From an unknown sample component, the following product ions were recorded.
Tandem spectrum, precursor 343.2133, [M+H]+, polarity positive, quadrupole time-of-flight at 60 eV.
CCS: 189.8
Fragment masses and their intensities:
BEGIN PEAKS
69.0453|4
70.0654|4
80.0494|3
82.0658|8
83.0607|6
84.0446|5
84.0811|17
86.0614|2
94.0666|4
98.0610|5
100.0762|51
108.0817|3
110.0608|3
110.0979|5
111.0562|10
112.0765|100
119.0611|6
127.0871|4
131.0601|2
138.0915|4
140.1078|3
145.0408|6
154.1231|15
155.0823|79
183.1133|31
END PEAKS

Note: [M+H]+ assumed; M = 343.2133 - 1.0073 = 342.2060 Da.
Formula: C19H26N4O2, +1.3 ppm, RDBE 9 (one of 34 candidates at 10 ppm).
Annotated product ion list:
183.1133 C9H15N2O2+, loss of C10H12N2
155.0823 C7H11N2O2+, loss of C12H16N2
154.1231 C9H16NO+, loss of C10H11N3O
119.0611 C7H7N2+, loss of C12H20N2O2
112.0765 C6H10NO+, loss of C13H17N3O
100.0762 C5H10NO+, loss of C14H17N3O; methylene-morpholinium
98.0610 C5H8NO+, loss of C14H19N3O
84.0811 C5H10N+, loss of C14H17N3O2
82.0658 C5H8N+, loss of C14H19N3O2
Give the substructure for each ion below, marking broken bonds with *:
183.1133 *C(=O)N1CC(*)C(N2CCOCC2)C1
154.1231 *CC(C)C(C*)N1CCOCC1
119.0611 *n1cnc2ccccc21
100.0762 *C(*)N1CCOCC1
Everything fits CC1CN(C(=O)CCn2cnc3ccccc32)CC1N1CCOCC1, a C19H26N4O2 molecule.
